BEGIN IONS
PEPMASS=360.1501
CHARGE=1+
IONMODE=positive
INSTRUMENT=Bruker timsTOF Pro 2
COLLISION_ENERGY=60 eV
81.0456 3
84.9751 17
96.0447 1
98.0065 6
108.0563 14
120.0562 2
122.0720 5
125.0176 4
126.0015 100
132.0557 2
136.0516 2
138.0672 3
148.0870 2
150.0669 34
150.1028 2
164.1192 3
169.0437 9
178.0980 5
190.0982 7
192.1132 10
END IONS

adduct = [M+H]+
formula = C17H21N5O2S
smiles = Cc1nscc1C(=O)N1CCOC(c2ccnc(N3CCCC3)n2)C1
